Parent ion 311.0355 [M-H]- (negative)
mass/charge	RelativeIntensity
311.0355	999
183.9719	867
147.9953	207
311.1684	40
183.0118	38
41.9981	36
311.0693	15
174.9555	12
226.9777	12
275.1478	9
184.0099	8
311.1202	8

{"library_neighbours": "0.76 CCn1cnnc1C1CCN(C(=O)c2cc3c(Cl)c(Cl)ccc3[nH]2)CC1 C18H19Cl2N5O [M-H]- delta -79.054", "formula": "C14H14Cl2N2O2", "fragments": "183.9719 C8H4Cl2N-; 147.9953 C8H3ClN-; 41.9981 CNO-", "smiles": "C1OCCC1(C)NC(=O)c1cc2c(Cl)c(Cl)ccc2[nH]1", "instrument": "Orbitrap ID-X", "collision_energy": "NCE 20/45/60 merged"}
